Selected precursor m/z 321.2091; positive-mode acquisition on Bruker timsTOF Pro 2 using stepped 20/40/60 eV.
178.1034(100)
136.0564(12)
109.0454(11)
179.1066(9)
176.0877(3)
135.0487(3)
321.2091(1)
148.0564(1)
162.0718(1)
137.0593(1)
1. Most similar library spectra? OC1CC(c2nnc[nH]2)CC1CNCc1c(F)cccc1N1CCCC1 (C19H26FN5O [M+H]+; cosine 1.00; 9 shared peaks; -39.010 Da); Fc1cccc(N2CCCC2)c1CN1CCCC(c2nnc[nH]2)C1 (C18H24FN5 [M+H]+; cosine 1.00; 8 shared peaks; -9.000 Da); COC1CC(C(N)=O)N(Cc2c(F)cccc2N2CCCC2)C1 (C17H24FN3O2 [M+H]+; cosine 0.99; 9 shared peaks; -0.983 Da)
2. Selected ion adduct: [M+H]+
3. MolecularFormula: C17H25FN4O
4. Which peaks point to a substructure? 109.0454 = fluorobenzyl
5. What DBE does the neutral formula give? 7
6. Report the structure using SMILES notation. Fc1cccc(N2CCCC2)c1CN1CCC(NC(N)=O)CC1
